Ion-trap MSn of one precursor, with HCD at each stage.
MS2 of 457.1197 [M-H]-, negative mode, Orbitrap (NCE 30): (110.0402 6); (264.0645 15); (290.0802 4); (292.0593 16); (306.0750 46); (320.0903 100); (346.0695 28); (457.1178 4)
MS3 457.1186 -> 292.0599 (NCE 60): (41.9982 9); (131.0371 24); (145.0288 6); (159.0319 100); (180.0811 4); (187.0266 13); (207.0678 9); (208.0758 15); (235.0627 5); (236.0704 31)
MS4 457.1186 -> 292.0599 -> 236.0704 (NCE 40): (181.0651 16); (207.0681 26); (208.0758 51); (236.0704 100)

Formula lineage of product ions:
C26H18FN2O5- -(C9H8FNO)-> C17H10NO4- -(C2O2)-> C15H10NO2-
1. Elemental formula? C26H19FN2O5
2. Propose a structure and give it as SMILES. c1cc(NC(=O)Cn2cc(C(=O)c3ccccc3)c(=O)c3cc4c(cc32)OCCO4)ccc1F
